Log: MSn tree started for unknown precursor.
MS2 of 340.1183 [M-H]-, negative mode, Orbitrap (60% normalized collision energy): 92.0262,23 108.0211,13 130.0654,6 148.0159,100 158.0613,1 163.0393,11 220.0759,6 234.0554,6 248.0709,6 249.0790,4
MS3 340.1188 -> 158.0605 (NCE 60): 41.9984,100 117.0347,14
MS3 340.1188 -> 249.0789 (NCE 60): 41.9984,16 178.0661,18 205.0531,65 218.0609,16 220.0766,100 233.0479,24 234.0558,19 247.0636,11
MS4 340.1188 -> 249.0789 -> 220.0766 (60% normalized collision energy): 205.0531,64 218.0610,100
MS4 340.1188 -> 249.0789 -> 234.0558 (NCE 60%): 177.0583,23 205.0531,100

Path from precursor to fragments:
C19H18NO5- -(C9H10O4)-> C10H8NO-
C19H18NO5- -(C3H7O3)-> C16H11NO2- -(CHO)-> C15H10NO-
C19H18NO5- -(C3H7O3)-> C16H11NO2- -(CH3)-> C15H8NO2-
Formula: C19H19NO5
Smiles: COc1ccc(OC)c(C(=O)N2CCc3c(cccc3C(=O)O)C2)c1
